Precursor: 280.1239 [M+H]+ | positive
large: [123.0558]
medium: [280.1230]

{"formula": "C12H17N5OS", "rdbe": "7", "smiles": "C(c1nnc(NC(=O)c2cnn(C)c2C)s1)C(C)C", "instrument": "Bruker timsTOF Pro 2", "collision_energy": "20/40/60 eV combined"}
